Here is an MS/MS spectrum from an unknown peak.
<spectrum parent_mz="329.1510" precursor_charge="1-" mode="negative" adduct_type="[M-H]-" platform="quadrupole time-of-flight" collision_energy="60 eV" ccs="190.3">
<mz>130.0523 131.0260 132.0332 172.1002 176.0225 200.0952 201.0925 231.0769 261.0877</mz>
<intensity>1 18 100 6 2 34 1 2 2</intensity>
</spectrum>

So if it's [M-H]-, the molecule itself is 329.1510 + 1.0073 = 330.1583 Da.
48 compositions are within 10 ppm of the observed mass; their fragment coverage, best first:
C18H22N2O4 +1.0 ppm, 100%
C12H23N6O3P +4.1 ppm, 100%
C11H19FN8O3 +5.6 ppm, 100%
C16H24F2N2OS +1.6 ppm, 99%
Rather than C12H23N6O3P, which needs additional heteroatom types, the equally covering C18H22N2O4 is selected (+1.0 ppm, RDBE 9).
Main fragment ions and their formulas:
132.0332 C7H4N2O-, loss of C11H17O3
131.0260 C7H3N2O-, loss of C11H18O3
Substructure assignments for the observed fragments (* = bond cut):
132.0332 *c1ccc2c(c1)[nH]c(=O)n2*
131.0260 *c1ccc2c(c1)[nH]c(=O)n2*
The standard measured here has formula C18H22N2O4 and structure CC1(COC(=O)c2ccc3c(c2)[nH]c(=O)n3C2CCCC2)COC1.
